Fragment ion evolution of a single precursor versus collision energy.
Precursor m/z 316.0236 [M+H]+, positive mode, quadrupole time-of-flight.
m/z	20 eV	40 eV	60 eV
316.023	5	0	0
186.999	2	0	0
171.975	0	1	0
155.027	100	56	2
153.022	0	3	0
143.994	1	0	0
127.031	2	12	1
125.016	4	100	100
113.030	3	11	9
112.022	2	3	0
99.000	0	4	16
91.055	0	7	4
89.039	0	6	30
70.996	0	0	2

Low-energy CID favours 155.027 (C8H8ClO+), whereas high-energy CID favours 125.016 (C7H6Cl+).
Identify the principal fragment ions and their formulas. 155.027 C8H8ClO+; 127.031 C7H8Cl+; 125.016 C7H6Cl+; 113.030 C5H7NS+; 99.000 C5H4Cl+; 89.039 C7H5+. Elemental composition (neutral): C13H14ClNO2S2. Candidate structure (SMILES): COc1ccc(Cl)cc1CS(=O)Cc1csc(C)n1. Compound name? 4-{[(5-chloro-2-methoxyphenyl)methanesulfinyl]methyl}-2-methyl-1,3-thiazole.
